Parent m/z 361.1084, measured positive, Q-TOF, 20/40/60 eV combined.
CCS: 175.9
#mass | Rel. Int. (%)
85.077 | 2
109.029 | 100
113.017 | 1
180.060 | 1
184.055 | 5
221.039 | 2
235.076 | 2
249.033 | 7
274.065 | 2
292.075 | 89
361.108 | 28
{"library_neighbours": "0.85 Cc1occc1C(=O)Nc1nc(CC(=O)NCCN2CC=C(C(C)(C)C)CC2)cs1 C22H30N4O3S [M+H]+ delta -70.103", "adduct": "[M+H]+", "neutral_mass": "360.1005", "formula": "C15H16N6O3S", "fragments": "292.075 C13H14N3O3S+, 249.033 C11H9N2O3S+, 109.029 C6H5O2+", "smiles": "Cc1occc1C(=O)Nc1nc(CC(=O)NCCn2ccnn2)cs1"}
